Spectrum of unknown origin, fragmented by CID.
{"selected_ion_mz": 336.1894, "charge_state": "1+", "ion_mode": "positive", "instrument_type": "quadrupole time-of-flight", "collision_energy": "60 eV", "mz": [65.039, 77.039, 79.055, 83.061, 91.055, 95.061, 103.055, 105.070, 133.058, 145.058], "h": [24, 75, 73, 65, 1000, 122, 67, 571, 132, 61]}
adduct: [M+H]+
formula: C18H23F2N3O
smiles: CCC(C)C(C(=O)NCCc1nccn1C(F)F)c1ccccc1
